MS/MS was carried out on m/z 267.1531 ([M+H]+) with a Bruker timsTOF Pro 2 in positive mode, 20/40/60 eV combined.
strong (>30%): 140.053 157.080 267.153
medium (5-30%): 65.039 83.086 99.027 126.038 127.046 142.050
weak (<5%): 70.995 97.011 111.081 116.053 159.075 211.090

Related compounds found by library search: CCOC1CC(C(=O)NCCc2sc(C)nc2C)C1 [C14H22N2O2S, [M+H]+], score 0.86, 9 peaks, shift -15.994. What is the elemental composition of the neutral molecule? C14H22N2OS. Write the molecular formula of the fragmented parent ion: C14H23N2OS+. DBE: 5. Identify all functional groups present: amide; thiazole. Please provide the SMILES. Cc1nc(C)c(CCNC(=O)C2CC(C)(C)C2)s1.
